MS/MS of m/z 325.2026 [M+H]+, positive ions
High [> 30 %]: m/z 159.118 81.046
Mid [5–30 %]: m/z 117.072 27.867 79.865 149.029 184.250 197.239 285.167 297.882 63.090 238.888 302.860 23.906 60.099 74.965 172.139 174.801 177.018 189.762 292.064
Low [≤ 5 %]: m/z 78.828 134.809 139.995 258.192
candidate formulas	C19H24N4O (+1.0 ppm), C11H28N6O3S (+3.0 ppm), C12H21FN10 (+5.7 ppm), C16H34ClO2P (-9.8 ppm), C11H25FN6O4 (+9.8 ppm); 25 CHNOPSFCl formulas within 10 ppm
formula	C19H24N4O
smiles	c12cc(C(C)NC(=O)N(C)Cc3cnccn3)ccc1CCCC2
instrument	Bruker timsTOF Pro 2
collision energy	20/40/60 eV combined
ccs	259.2
